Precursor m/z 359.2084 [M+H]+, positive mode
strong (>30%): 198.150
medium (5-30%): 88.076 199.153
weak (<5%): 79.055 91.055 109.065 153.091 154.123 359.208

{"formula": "C19H26N4O3", "groups": "alcohol; tertiary amine; pyridine; piperidine", "smiles": "Cc1ccnc(-c2noc(CN3CC4(CCOCC4)CCC3CO)n2)c1", "name": "(2-{[3-(4-methylpyridin-2-yl)-1,2,4-oxadiazol-5-yl]methyl}-9-oxa-2-azaspiro[5.5]undecan-3-yl)methanol", "instrument": "Bruker timsTOF Pro 2", "collision_energy": "20/40/60 eV combined", "ccs": "184.9"}
